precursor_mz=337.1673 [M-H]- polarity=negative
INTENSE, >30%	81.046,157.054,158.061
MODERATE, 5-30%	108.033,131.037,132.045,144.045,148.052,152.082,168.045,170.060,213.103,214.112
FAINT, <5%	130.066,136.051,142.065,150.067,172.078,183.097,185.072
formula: C19H22N4O2
precursor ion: C19H21N4O2-
rdbe: 11
smiles: COc1ccc2[nH]cc(C3CCN(C(=O)c4cn[nH]c4C)CC3)c2c1
instrument: Bruker timsTOF Pro 2
collision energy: 60 eV
ccs: 191.6
